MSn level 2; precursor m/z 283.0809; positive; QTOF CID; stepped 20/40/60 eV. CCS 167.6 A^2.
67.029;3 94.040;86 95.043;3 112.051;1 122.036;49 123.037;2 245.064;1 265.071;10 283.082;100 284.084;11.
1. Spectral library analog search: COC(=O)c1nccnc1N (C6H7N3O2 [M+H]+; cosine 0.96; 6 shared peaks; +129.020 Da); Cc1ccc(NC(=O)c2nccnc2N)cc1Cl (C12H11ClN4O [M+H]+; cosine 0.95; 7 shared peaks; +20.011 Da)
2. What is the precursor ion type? [M+H]+
3. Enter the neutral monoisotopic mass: 282.0728
4. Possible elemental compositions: C13H14O7 (-1.2 ppm), C12H9F3N4O (+2.8 ppm), C14H18O2S2 (-4.2 ppm), C12H12F2N4S (-5.1 ppm); 38 CHNOPSFCl formulas within 10 ppm
5. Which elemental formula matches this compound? C12H9F3N4O
6. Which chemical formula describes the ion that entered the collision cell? C12H10F3N4O+
7. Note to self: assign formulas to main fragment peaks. 265.071 C12H8F3N4+, 122.036 C5H4N3O+, 94.040 C4H4N3+
8. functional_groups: amide, benzene ring, trifluoromethyl
9. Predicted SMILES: Nc1nccnc1C(=O)Nc1cccc(C(F)(F)F)c1
